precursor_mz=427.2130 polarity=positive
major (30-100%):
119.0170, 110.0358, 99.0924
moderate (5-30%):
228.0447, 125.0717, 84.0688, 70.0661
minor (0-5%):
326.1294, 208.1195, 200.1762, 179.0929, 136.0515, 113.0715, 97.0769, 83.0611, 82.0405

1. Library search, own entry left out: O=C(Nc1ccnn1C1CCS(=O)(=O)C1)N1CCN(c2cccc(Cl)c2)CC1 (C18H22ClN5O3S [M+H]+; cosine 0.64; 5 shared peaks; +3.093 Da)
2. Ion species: [M+H]+
3. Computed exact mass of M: 426.2049
4. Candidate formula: C18H30N6O4S
5. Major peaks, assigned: 125.0717 C6H9N2O+; 119.0170 C4H7O2S+; 110.0358 C4H4N3O+; 99.0924 C5H11N2+; 84.0688 C4H8N2+; 70.0661 C4H8N+
6. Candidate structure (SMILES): CCN(CC)C(=O)CN1CCN(C(=O)Nc2ccnn2C2CCS(=O)(=O)C2)CC1
7. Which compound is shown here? 4-[(diethylcarbamoyl)methyl]-N-[1-(1,1-dioxo-1lambda6-thiolan-3-yl)-1H-pyrazol-5-yl]piperazine-1-carboxamide
8. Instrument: Bruker timsTOF Pro 2
9. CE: 60 eV
10. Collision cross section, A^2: 199.8
